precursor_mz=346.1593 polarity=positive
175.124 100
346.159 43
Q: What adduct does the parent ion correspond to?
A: [M+H]+
Q: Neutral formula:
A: C18H23N3O2S
Q: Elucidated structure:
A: CSc1ccc(C(=O)N(C)C2CCN(Cc3ccncc3)CC2)o1
Q: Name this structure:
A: N-methyl-5-(methylsulfanyl)-N-{1-[(pyridin-4-yl)methyl]piperidin-4-yl}furan-2-carboxamide
Q: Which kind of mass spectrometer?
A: Bruker timsTOF Pro 2
Q: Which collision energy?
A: 20 eV
Q: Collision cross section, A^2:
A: 185.8
